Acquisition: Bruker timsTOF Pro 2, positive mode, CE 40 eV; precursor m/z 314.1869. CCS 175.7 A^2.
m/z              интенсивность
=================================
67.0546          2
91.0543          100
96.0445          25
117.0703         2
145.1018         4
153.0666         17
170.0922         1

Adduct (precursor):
[M+H]+
Formulas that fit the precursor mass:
C13H26F3N3S (-1.1 ppm), C18H23N3O2 (+1.9 ppm), C10H27N5O4S (+4.0 ppm), C13H29FNO4P (-7.0 ppm), C14H29ClFNO3 (-7.6 ppm); 26 CHNOPSFCl formulas within 10 ppm
Elemental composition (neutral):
C18H23N3O2
Product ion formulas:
153.0666 C7H9N2O2+; 145.1018 C11H13+; 91.0543 C7H7+
Write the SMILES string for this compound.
Cn1cc(CNC(c2ccccc2)C2CCC2)c(=O)n(C)c1=O
Any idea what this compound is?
5-({[cyclobutyl(phenyl)methyl]amino}methyl)-1,3-dimethyl-1,2,3,4-tetrahydropyrimidine-2,4-dione
